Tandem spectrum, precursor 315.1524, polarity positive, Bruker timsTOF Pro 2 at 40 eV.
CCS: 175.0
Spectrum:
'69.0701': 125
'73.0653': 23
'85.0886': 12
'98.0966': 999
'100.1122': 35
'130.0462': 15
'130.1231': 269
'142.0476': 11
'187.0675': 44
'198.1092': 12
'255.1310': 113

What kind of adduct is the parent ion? [M+H]+
Determine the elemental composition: C15H20F2N2O3
Fragmentation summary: 255.1310 C13H17F2N2O+, 187.0675 C8H9F2N2O+, 130.1231 C7H16NO+, 98.0966 C6H12N+, 69.0701 C5H9+
Elucidated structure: COC(=O)C(NCC(=O)Nc1cc(F)ccc1F)C(C)(C)C
